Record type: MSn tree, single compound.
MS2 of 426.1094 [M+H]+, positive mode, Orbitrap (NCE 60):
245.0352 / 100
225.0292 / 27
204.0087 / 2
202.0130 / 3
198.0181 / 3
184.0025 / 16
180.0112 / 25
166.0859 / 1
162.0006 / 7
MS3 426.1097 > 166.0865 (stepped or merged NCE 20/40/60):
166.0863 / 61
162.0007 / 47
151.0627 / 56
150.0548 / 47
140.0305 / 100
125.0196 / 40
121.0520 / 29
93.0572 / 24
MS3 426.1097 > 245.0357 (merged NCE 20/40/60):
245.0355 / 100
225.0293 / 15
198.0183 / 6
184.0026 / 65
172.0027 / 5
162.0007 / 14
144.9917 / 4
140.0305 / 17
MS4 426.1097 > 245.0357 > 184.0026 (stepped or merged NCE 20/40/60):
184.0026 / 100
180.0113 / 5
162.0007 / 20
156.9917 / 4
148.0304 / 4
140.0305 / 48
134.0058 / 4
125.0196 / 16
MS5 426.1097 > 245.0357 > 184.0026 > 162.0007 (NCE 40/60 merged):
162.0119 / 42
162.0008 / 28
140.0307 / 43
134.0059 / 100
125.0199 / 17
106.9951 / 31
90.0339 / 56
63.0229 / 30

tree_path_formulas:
C19H19F3N3O3S+ -(C10H7F3N2OS)-> C9H12NO2+
Which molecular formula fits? C19H18F3N3O3S. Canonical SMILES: COc1ccc(OC)c(NC(=O)CN(C)c2nc3c(C(F)(F)F)cccc3s2)c1.
